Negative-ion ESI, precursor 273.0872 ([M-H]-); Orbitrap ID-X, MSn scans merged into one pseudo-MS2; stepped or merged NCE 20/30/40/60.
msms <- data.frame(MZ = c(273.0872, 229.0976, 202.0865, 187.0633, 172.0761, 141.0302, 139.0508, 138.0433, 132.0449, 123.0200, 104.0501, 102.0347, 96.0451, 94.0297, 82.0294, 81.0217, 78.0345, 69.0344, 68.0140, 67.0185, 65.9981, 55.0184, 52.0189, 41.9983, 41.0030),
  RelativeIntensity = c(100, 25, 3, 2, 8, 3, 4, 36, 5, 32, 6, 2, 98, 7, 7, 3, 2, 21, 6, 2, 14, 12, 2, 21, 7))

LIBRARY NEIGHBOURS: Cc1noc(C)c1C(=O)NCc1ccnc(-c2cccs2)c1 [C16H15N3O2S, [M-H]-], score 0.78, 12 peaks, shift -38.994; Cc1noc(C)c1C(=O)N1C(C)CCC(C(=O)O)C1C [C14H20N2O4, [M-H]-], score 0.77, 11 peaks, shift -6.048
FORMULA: C14H14N2O4
FRAGMENTS: 229.0976 C13H13N2O2-, 138.0433 C6H6N2O2-, 123.0200 C5H3N2O2-, 96.0451 C5H6NO-, 94.0297 C5H4NO-, 82.0294 C4H4NO-, 41.9983 CNO-, 41.0030 C2HO-
DIAGNOSTIC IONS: 41.9983 = cyanate
SMILES: Cc1noc(C)c1C(=O)NCc1cccc(C(=O)O)c1
